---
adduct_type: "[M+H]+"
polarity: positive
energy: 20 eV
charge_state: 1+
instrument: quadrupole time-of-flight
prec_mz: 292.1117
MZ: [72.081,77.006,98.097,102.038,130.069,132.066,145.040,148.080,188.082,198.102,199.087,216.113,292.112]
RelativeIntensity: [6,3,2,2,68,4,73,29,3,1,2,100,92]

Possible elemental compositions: C14H17N3O2S (+0.9 ppm), C11H21ClF3NS (+3.1 ppm), C11H15F6NO (-4.7 ppm), C11H15F2N3O4 (+4.7 ppm), C10H17N3O7 (-7.6 ppm); 35 CHNOPSFCl formulas within 10 ppm. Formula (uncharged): C14H17N3O2S. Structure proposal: CC1(C)CN(C(=O)c2n[nH]c3ccccc23)CCS1=O. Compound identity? 4-(1H-indazole-3-carbonyl)-2,2-dimethyl-1lambda4-thiomorpholin-1-one.
